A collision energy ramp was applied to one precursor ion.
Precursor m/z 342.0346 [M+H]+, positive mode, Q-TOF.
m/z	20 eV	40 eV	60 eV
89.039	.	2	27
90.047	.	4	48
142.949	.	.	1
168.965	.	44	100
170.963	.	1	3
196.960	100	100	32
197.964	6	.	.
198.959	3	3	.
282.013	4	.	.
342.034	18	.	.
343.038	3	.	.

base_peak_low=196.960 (C8H6BrO+); base_peak_high=168.965 (C7H6Br+)
Fragments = 196.960 C8H6BrO+, 168.965 C7H6Br+, 90.047 C7H6+, 89.039 C7H5+
Formula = C14H16BrNO4
Smiles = COC(=O)C1CN(C(=O)c2ccc(Br)c(C)c2)CCO1
